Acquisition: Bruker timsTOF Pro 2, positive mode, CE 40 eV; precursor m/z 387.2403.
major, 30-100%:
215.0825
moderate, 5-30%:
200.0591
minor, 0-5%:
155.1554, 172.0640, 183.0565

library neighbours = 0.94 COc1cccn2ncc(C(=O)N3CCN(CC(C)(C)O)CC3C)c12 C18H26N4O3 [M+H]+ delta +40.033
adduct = [M+H]+
neutral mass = 386.2318
formula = C21H30N4O3
smiles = COc1ccccc1-n1ncc(C(=O)N2CCN(CC(C)(C)O)CC2C)c1C
